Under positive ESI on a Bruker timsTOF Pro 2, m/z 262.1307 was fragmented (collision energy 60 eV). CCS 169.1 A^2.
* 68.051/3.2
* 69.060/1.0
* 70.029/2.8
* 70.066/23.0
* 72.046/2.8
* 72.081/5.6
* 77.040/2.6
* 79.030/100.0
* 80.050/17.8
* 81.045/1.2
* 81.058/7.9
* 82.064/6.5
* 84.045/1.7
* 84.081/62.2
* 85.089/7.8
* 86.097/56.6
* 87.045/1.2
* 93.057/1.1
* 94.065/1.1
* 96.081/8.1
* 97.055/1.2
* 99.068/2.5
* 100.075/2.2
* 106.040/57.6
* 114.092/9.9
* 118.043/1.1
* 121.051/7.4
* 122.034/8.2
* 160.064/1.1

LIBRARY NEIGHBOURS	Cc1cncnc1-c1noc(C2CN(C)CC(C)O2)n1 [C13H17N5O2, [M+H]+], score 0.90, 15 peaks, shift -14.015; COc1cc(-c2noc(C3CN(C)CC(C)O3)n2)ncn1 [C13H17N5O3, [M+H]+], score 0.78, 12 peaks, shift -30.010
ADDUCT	[M+H]+
FORMULA	C12H15N5O2
RDBE	8
SMILES	CC1CN(C)CC(c2nc(-c3ccncn3)no2)O1
